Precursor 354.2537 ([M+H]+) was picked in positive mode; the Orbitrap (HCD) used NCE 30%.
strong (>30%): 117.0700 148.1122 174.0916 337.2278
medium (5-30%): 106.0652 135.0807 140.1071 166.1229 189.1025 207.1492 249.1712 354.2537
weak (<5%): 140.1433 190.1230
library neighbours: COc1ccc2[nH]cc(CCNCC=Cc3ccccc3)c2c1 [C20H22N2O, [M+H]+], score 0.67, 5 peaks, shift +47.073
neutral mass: 353.2467
candidate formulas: C22H31N3O (-0.8 ppm), C14H33ClFN7 (-1.6 ppm), C17H31F4N3 (+2.9 ppm), C19H32FN3O2 (-4.1 ppm); 7 CHNOPSFCl formulas within 5 ppm
formula: C22H31N3O
fragments: 337.2278 C22H29N2O+; 207.1492 C12H19N2O+; 189.1025 C11H13N2O+; 174.0916 C11H12NO+; 148.1122 C10H14N+; 117.0700 C9H9+
smiles: CN(C(=O)NCC1(N)C2CC3CC(C2)CC1C3)C1Cc2ccccc2C1
